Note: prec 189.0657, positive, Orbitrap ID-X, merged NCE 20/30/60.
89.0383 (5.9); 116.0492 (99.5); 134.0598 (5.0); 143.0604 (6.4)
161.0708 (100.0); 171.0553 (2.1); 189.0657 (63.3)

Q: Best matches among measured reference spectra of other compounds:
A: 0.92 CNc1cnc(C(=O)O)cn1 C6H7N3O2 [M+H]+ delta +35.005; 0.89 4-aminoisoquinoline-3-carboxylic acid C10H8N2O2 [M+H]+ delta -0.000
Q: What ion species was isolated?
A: [M+H]+
Q: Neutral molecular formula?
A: C10H8N2O2
Q: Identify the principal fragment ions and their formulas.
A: 161.0708 C9H9N2O+, 143.0604 C9H7N2+
Q: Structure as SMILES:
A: Nc1cc(C(=O)O)nc2ccccc12
Q: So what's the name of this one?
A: 4-Aminoquinoline-2-carboxylic acid
